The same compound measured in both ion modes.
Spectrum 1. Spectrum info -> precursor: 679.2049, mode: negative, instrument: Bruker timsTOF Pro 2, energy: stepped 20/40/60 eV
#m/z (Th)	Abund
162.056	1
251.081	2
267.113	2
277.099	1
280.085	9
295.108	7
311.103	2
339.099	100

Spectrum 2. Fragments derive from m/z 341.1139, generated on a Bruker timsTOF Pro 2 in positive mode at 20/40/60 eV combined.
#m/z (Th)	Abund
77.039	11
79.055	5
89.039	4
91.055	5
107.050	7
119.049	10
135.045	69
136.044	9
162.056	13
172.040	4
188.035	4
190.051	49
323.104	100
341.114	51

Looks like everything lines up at 340.1061 from 679.2049 as [2M-H]-, 340.1066 from 341.1139 as [M+H]+ neutral.
Determine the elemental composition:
C18H16N2O5
Annotate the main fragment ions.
from the [2M-H]- precursor, 339.099 C18H15N2O5-; 295.108 C17H15N2O3-
Structure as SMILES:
CC1Oc2c(cccc2C(=O)NCc2cccc(C(=O)O)c2)NC1=O
Molecule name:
3-{[(2-methyl-3-oxo-3,4-dihydro-2H-1,4-benzoxazin-8-yl)formamido]methyl}benzoic acid
